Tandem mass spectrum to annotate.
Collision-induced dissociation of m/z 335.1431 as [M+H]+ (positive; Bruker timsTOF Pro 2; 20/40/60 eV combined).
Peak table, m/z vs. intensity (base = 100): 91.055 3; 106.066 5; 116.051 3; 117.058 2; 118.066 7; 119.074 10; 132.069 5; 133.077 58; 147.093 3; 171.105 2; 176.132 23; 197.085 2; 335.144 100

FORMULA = C17H22N2O3S
SMILES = c1c(C)oc(C)c1S(=O)(=O)Nc1cccc2c1CN(CCC)C2
